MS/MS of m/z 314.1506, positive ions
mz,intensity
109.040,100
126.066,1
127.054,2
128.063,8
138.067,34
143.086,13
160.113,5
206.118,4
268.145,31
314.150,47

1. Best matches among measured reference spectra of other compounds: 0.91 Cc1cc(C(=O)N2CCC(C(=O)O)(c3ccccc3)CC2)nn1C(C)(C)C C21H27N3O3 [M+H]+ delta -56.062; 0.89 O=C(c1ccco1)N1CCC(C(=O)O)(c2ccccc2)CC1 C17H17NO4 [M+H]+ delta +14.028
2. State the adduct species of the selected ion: [M+H]+
3. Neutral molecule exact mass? 313.1426
4. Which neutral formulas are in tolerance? C12H22F3N3OS (-0.8 ppm), C17H19N3O3 (+2.2 ppm), C17H22ClF2N (+7.8 ppm), C10H24FN5OS2 (+8.6 ppm); 35 CHNOPSFCl formulas within 10 ppm
5. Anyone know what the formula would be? C17H19N3O3
6. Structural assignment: Cc1cc(C(=O)N2CCC(C(=O)O)(c3ccccc3)CC2)n[nH]1
7. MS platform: Bruker timsTOF Pro 2
8. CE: stepped 20/40/60 eV
9. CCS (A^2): 175.2
